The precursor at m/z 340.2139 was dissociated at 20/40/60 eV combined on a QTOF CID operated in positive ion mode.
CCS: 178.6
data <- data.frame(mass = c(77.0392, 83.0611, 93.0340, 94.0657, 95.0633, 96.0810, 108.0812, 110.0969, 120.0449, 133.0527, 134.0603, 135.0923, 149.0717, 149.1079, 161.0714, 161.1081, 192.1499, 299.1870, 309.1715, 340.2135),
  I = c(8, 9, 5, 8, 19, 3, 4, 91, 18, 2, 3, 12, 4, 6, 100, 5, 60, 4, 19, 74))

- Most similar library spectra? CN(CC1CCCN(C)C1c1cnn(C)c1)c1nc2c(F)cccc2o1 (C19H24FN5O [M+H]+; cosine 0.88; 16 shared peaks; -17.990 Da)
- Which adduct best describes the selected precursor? [M+H]+
- Give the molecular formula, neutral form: C19H25N5O
- Annotate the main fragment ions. 309.1715 C18H21N4O+, 192.1499 C11H18N3+, 161.0714 C9H9N2O+, 120.0449 C7H6NO+, 110.0969 C7H12N+
- How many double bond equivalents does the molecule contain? 10
- Top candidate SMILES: CN(CC1CCCN(C)C1c1cncn1C)c1nc2ccccc2o1
